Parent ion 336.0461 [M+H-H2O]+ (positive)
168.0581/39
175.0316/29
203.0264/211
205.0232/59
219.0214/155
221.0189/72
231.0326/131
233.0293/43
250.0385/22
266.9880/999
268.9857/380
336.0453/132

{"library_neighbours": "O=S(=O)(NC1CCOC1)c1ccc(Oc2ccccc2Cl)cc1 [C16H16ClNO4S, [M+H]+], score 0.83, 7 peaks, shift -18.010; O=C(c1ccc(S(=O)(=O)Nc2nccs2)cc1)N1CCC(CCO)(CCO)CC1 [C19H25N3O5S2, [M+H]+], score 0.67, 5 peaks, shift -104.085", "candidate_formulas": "C11H13F2N3O6S (+0.2 ppm), C16H16ClNO4S (+1.5 ppm), C10H18ClF2NO6S (-5.0 ppm), C10H5F6N7O (+9.7 ppm); 121 CHNOPSFCl formulas within 10 ppm", "formula": "C16H16ClNO4S", "precursor_ion": "C16H15ClNO3S+", "smiles": "O=S(=O)(NC1(CO)CC1)c1ccc(Oc2ccccc2)c(Cl)c1", "instrument": "Bruker timsTOF Pro 2", "collision_energy": "20 eV", "ccs": "181.1"}
